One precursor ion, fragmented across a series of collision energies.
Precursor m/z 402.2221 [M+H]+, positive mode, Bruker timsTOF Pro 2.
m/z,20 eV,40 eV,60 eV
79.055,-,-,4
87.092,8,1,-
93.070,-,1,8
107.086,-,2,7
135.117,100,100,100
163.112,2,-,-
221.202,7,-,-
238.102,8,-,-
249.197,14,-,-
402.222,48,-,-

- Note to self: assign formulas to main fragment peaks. 249.197 C15H25N2O+, 135.117 C10H15+
- Suggest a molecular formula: C22H31N3O2S
- Proposed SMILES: C12CC3CC(C1)CC(C(=O)N1CCN(C(=O)NCCc4cccs4)CC1)(C3)C2
